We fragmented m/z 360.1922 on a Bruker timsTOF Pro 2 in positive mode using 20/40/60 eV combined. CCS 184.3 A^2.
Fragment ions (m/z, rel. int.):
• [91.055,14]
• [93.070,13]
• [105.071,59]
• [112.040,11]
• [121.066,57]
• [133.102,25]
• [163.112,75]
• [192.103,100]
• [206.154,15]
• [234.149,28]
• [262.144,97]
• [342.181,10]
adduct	[M+H]+
formula	C19H25N3O4
smiles	C(=O)(COc1ccc(C(C)C)c(C)c1)N(C)CC(=O)Nc1cc(C)on1
name	N-methyl-N-{[(5-methyl-1,2-oxazol-3-yl)carbamoyl]methyl}-2-[3-methyl-4-(propan-2-yl)phenoxy]acetamide
